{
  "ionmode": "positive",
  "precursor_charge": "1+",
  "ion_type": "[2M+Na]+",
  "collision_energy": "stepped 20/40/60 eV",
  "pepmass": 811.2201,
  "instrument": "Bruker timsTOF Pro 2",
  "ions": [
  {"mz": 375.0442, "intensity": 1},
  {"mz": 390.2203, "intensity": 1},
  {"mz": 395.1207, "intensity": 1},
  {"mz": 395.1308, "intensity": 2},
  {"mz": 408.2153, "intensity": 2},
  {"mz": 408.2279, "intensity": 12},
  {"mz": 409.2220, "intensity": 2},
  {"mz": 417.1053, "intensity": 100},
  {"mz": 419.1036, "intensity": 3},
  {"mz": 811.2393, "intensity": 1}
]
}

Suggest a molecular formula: C21H18N2O6. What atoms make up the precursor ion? C42H36N4NaO12+.
